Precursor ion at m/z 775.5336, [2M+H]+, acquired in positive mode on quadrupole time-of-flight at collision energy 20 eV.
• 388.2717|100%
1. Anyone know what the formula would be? C21H33N5O2
